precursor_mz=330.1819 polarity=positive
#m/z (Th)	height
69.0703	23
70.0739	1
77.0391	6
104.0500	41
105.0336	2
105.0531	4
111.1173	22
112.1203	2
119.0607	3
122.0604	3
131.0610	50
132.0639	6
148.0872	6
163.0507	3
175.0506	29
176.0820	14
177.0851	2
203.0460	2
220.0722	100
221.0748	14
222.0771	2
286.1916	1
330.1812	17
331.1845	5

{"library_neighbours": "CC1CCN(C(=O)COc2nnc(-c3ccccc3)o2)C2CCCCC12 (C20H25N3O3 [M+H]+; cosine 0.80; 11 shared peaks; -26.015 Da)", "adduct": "[M+H]+", "formula": "C18H23N3O3", "fragments": "220.0722 C10H10N3O3+, 175.0506 C9H7N2O2+, 131.0610 C8H7N2+, 111.1173 C8H15+, 69.0703 C5H9+", "smiles": "CC1CCCC(NC(=O)COc2nnc(-c3ccccc3)o2)C1C", "name": "N-(2,3-dimethylcyclohexyl)-2-[(5-phenyl-1,3,4-oxadiazol-2-yl)oxy]acetamide", "instrument": "Bruker timsTOF Pro 2", "collision_energy": "stepped 20/40/60 eV", "ccs": "184.9"}
